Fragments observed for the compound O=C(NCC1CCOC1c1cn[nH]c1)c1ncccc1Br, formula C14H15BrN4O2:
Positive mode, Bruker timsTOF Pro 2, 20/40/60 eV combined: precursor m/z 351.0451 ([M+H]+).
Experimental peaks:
strong: [151.0869 [C8H11N2O+], 155.9448 [C5H3BrN+], 183.9398 [C6H3BrNO+], 200.9662 [C6H6BrN2O+], 212.9664 [C7H6BrN2O+]]
medium: [81.0454 [C4H5N2+], 83.0501 [C5H7O+], 94.0656, 106.0657 [C7H8N+], 118.0529 [C7H6N2+], 123.0925 [C7H11N2+], 133.0766 [C8H9N2+], 173.9558]
weak: [77.0398, 79.0553, 109.0766 [C6H9N2+], 116.0500 [C8H6N+], 120.0682 [C7H8N2+], 121.0760 [C7H9N2+], 139.0870 [C7H11N2O+]]
